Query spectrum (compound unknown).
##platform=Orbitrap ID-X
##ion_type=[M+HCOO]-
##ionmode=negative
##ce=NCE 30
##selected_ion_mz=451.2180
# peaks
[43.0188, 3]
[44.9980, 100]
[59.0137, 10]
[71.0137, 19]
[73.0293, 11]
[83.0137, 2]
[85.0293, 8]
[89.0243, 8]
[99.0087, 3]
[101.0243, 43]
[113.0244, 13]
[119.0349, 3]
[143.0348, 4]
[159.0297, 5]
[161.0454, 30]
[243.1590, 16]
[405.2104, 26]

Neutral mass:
406.2203
What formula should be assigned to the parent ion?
C20H35O11-
Dominant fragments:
161.0454 C6H9O5-, 101.0243 C4H5O3-, 44.9980 CHO2-
Determine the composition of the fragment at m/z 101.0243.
C4H5O3-
Which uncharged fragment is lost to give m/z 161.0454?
C14H26O6
Any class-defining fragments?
113.0244 = hexuronic-acid or hexose ring fragment; 59.0137 = acetate or sugar cross-ring ion
From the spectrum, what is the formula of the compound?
C19H34O9
RDBE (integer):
3
What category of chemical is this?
Prenol lipids / Terpene glycosides
Functional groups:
alcohol, glycoside
Inferred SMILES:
CC(O)C=CC1(O)C(C)C(O)C(OC2OC(CO)C(O)C(O)C2O)CC1(C)C
